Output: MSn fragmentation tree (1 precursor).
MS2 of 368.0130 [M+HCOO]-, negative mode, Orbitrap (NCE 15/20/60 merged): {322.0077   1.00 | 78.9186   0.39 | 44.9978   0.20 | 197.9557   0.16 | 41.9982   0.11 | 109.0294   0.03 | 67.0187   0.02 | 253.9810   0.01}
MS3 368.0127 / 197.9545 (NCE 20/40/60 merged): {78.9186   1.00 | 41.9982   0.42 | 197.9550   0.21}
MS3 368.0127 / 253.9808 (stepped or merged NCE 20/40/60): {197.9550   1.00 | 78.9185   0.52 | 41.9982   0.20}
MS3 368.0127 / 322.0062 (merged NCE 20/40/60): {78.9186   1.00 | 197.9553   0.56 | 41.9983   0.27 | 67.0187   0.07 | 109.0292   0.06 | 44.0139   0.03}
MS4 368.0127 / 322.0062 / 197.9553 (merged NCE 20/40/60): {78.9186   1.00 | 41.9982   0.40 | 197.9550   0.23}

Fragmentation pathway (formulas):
C15H15BrNO5-, minus C8H10O4 gives C7H5BrNO-
C15H15BrNO5-, minus C5H6O3 gives C10H9BrNO2-
C15H15BrNO5-, minus CH2O2 gives C14H13BrNO3-, minus C7H8O2 gives C7H5BrNO-
{"formula": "C14H14BrNO3", "smiles": "O=C(NCCC(O)c1ccoc1)c1cccc(Br)c1"}
